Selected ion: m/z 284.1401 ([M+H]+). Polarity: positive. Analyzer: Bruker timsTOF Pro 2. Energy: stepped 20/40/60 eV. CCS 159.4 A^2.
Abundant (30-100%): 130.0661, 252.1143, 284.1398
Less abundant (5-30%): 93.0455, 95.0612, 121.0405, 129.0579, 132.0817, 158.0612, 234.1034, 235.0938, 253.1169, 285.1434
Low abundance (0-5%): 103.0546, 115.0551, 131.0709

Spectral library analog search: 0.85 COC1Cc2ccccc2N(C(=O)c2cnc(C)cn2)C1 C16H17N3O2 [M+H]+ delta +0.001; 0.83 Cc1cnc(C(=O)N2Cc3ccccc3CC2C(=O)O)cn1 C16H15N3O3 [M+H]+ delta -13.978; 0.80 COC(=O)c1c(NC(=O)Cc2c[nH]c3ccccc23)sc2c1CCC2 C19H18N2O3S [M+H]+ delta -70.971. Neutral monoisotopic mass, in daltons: 283.1321. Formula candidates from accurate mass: C10H23Cl2N5 (-0.8 ppm), C16H17N3O2 (+2.6 ppm), C14H22NO3P (-3.2 ppm), C11H17F4N3O (+7.2 ppm), C13H21N3O2S (-9.3 ppm); 20 CHNOPSFCl formulas within 10 ppm. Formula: C16H17N3O2. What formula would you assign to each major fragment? 252.1143 C15H14N3O+, 158.0612 C10H8NO+, 130.0661 C9H8N+, 121.0405 C6H5N2O+, 95.0612 C5H7N2+. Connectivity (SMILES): COC1Cc2ccccc2N(C(=O)c2ccc(C)nn2)C1.
